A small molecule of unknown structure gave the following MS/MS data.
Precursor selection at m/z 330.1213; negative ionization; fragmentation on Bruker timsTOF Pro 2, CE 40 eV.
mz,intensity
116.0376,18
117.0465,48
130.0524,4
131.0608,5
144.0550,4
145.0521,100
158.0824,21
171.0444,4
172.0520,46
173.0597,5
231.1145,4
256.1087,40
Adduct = [M-H]-
Neutral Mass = 331.1281
Precursor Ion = C15H16N5O4-
Fragments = 158.0824 C7H12NO3-; 145.0521 C7H5N4-; 130.0524 C5H8NO3-
Formula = C15H17N5O4
Rdbe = 10
Name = 2-[N-(oxan-4-yl)-1-[4-(1H-1,2,3,4-tetrazol-1-yl)phenyl]formamido]acetic acid
Smiles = C(=O)(O)CN(C(=O)c1ccc(-n2cnnn2)cc1)C1CCOCC1
